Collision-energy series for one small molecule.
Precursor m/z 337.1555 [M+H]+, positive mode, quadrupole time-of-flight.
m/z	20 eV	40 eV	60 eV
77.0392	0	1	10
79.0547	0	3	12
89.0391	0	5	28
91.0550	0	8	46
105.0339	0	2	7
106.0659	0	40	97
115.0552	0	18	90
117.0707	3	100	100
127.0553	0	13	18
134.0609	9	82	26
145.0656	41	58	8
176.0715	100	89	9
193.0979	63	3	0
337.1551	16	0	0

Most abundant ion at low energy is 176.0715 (C10H10NO2+); at high energy it is 117.0707 (C9H9+).
1. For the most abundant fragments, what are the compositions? 193.0979 C10H13N2O2+; 176.0715 C10H10NO2+; 145.0656 C10H9O+; 134.0609 C8H8NO+; 127.0553 C10H7+; 117.0707 C9H9+; 115.0552 C9H7+; 106.0659 C7H8N+
2. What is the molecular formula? C20H20N2O3
3. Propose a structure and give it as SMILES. CC(=O)NCc1ccc(C(=O)NCCc2cc3ccccc3o2)cc1
